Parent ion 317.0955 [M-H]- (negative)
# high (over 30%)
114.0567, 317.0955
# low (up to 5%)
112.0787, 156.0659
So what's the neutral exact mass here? 318.1038
Formula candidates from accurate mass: C11H18F4N2O2S (+0.8 ppm), C16H18N2O3S (-3.3 ppm), C12H20ClN4O2P (+4.8 ppm), C10H24Cl2N4OS (-6.3 ppm); 67 CHNOPSFCl formulas within 10 ppm
Suggest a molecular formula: C16H18N2O3S
Substructure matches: carboxylic acid, amide, benzene ring, pyrrolidine, thiazole
Identify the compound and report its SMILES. O=C(O)C1CCCN1C(=O)CCCc1nc2ccccc2s1
Instrument: Bruker timsTOF Pro 2
CE: 20 eV
Collision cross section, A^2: 190.5
